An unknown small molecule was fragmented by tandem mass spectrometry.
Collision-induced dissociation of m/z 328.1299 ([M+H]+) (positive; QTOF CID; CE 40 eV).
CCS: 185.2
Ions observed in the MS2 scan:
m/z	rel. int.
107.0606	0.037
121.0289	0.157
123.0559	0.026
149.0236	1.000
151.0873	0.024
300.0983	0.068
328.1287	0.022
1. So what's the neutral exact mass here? 327.1219
2. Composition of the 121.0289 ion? C7H5O2+
3. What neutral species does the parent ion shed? C2H4 (ethylene) to 300.0983
4. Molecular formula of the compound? C17H17N3O4
5. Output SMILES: CCn1cnc2c(c1=O)CCN(C(=O)c1ccc(C(=O)O)cc1)C2
